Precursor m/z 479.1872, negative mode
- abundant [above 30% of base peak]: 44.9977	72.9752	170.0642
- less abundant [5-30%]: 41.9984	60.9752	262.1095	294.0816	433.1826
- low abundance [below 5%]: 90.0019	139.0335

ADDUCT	[M+HCOO]-
NEUTRAL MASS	434.1889
FORMULA	C23H26N6OS
PRECURSOR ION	C24H27N6O3S-
FRAGMENTS	433.1826 C23H25N6OS-; 170.0642 C8H12NOS-; 72.9752 C2HOS-
NEUTRAL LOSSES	CH2O2 (formic acid from the adduct) to 433.1826
SMILES	Cc1ccc(-c2cc3c4nnc(SCC(=O)NC5CCCCC5)n4ccn3n2)cc1C
NAME	N-CYCLOHEXYL-2-{[9-(3,4-DIMETHYLPHENYL)PYRAZOLO[1,5-A][1,2,4]TRIAZOLO[3,4-C]PYRAZIN-3-YL]SULFANYL}ACETAMIDE
INSTRUMENT	Orbitrap ID-X, MSn scans merged into one pseudo-MS2
COLLISION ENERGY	stepped or merged NCE 15/20/40/60
